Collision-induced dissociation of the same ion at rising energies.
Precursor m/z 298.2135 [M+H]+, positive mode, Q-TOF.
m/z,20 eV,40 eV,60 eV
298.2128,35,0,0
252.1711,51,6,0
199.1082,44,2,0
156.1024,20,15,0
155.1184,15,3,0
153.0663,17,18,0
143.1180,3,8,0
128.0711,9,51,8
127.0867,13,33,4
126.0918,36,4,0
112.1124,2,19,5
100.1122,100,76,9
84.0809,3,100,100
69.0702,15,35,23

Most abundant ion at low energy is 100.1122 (C6H14N+); at high energy it is 84.0809 (C5H10N+).
FRAGMENTS: 252.1711 C13H22N3O2+, 199.1082 C9H15N2O3+, 156.1024 C8H14NO2+, 155.1184 C8H15N2O+, 153.0663 C7H9N2O2+, 128.0711 C6H10NO2+, 127.0867 C6H11N2O+, 126.0918 C7H12NO+
FORMULA: C15H27N3O3
SMILES: CCOC(=O)N1CCC(NC(=O)N(C)CC2CCC2)CC1
